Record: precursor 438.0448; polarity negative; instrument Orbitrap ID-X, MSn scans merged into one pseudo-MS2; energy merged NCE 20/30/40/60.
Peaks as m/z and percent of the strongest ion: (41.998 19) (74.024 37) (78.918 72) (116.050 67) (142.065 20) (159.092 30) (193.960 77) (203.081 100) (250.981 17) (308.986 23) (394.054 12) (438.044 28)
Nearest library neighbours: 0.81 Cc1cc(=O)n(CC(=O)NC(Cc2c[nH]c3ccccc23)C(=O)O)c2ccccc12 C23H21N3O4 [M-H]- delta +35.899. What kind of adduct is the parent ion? [M-H]-. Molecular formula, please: C21H18BrN3O3. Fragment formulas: 308.986 C12H10BrN2O3-, 203.081 C11H11N2O2-, 193.960 C8H5BrN-, 159.092 C10H11N2-, 142.065 C10H8N-, 116.050 C8H6N-, 78.918 Br-, 74.024 C2H4NO2-. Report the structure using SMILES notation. O=C(Cn1ccc2c(Br)cccc21)NC(Cc1c[nH]c2ccccc12)C(=O)O.
